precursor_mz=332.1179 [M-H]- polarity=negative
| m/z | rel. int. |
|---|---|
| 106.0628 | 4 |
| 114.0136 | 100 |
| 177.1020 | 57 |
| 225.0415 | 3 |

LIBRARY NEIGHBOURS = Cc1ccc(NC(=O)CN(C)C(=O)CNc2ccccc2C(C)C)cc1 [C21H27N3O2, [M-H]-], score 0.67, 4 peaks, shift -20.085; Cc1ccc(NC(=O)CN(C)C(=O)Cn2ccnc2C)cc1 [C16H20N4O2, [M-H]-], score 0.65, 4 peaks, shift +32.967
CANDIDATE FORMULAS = C15H19N5O2S (-2.3 ppm), C11H22ClF2N3O4 (-4.5 ppm), C10H22F3N5S2 (-5.1 ppm), C11H19N5O7 (-9.8 ppm); 59 CHNOPSFCl formulas within 10 ppm
FORMULA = C15H19N5O2S
FRAGMENTS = 177.1020 C10H13N2O-, 114.0136 C3H4N3S-
SMILES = Cc1ccc(NC(=O)CN(C)C(=O)CSc2nncn2C)cc1
INSTRUMENT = Bruker timsTOF Pro 2
COLLISION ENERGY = 20 eV
CCS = 190.2
